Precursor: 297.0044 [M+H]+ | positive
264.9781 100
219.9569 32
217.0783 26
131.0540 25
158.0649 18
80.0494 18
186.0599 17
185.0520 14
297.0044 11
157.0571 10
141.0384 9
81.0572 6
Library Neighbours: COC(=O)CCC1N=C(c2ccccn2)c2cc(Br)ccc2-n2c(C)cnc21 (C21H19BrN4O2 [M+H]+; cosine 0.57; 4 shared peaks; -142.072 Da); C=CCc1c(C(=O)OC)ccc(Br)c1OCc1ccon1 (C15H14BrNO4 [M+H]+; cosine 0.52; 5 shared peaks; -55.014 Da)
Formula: C9H11BrF2N2O2
Fragments: 264.9781 C8H8BrF2N2O+; 219.9569 C7H5BrF2N+; 217.0783 C9H11F2N2O2+
Smiles: COC(=O)c1cc(Br)cn1CC(F)(F)CN
Instrument: Orbitrap ID-X, MSn scans merged into one pseudo-MS2
Collision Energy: stepped or merged NCE 20/30/40/60
